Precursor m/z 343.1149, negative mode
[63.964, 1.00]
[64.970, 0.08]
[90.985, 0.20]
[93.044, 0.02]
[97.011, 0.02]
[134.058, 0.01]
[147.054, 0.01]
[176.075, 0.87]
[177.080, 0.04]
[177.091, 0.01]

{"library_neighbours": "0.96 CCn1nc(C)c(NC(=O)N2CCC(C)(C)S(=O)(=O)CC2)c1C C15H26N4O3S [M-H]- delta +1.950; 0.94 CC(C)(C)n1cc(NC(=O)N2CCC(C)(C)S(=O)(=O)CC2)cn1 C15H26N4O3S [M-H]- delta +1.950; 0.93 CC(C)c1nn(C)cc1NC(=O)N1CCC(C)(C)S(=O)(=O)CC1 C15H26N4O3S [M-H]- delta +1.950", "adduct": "[M-H]-", "candidate_formulas": "C16H17FN6S (+0.7 ppm), C15H24N2O3S2 (-1.9 ppm), C7H17F5N6O4 (-2.8 ppm), C23H20OS (-3.8 ppm); 80 CHNOPSFCl formulas within 10 ppm", "formula": "C15H24N2O3S2", "smiles": "CC(Cc1cccs1)NC(=O)N1CCC(C)(C)S(=O)(=O)CC1", "instrument": "Bruker timsTOF Pro 2", "collision_energy": "40 eV", "ccs": "178.3"}
